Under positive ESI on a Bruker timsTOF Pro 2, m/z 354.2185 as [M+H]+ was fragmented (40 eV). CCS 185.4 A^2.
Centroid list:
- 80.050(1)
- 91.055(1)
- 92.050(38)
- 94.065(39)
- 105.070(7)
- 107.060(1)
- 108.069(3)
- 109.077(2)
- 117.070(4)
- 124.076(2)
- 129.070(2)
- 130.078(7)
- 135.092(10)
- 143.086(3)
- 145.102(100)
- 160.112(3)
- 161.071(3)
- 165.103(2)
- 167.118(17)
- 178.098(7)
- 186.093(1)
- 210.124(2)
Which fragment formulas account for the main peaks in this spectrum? 178.098 C9H12N3O+, 167.118 C9H15N2O+, 145.102 C11H13+, 135.092 C8H11N2+, 130.078 C10H10+, 105.070 C8H9+, 94.065 C6H8N+, 92.050 C6H6N+
Can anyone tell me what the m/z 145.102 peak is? C11H13+
Write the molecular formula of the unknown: C21H27N3O2
Q: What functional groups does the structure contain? methoxy; urea; benzene ring; pyridine
Predicted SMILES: c12ccc(C)cc1C(NC(=O)N(CCOC)Cc1cccnc1)CCC2
